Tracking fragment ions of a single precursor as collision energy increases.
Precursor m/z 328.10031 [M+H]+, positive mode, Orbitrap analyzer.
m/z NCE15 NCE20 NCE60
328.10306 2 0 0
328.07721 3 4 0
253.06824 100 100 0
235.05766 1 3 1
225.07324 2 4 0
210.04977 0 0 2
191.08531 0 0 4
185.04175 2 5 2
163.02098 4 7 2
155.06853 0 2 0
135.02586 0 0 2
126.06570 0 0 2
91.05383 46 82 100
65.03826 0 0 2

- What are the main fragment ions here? 91.05383 C7H7+
- What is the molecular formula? C18H17NO3S
- Give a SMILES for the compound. O=C(COCc1ccccc1)NCc1cc(-c2ccoc2)cs1
